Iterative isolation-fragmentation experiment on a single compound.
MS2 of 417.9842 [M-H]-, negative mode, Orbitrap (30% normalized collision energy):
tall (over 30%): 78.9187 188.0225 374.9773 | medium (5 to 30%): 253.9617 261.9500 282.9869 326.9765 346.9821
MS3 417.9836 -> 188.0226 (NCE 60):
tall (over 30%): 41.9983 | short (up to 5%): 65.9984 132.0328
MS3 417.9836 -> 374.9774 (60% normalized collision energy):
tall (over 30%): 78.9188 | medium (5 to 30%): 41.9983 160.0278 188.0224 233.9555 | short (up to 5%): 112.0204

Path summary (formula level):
C17H10BrFN3O4- -(C8H6BrFNO)-> C9H4N2O3-
C17H10BrFN3O4- -(CHNO)-> C16H9BrFN2O3-
Formula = C17H11BrFN3O4
Class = Benzene and substituted derivatives / Halobenzenes
Smiles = C1(=O)NC(=O)CC12C(=O)N(Cc1ccc(Br)cc1F)C(=O)c1cccn12
Name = Ranirestat
